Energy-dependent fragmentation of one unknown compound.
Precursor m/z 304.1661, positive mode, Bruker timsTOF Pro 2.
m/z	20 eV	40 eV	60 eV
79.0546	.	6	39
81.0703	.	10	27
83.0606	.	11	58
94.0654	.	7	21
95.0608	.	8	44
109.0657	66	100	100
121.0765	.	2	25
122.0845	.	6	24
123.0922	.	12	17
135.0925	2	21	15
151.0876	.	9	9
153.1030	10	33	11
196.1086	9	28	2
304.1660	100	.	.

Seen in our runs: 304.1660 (C16H22N3O3+) tops the low-energy scan, 109.0657 (C7H9O+) tops the high-energy scan.
State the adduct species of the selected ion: [M+H]+. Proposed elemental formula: C16H21N3O3. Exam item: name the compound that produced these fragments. (2R,3R)-2-(1-methyl-1H-pyrazol-5-yl)-N-[1-(5-methylfuran-2-yl)ethyl]oxolane-3-carboxamide. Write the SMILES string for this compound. Cc1ccc(C(C)NC(=O)C2CCOC2c2ccnn2C)o1.
